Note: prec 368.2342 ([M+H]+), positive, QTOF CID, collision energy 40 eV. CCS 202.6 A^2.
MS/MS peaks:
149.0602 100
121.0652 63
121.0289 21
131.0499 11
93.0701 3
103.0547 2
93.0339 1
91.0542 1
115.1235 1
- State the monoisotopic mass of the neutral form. 367.2260
- Give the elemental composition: C22H29N3O2
- Elemental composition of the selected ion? C22H30N3O2+
- Structure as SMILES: C(C)Oc1ccccc1C(=O)Nc1ccc(CN2CCN(CC)CC2)cc1
